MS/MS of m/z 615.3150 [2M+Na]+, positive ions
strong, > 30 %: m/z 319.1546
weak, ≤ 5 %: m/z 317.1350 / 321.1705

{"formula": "C17H20N4O", "precursor_ion": "C34H40N8NaO2+", "instrument": "Bruker timsTOF Pro 2", "collision_energy": "20 eV", "ccs": "259.8"}
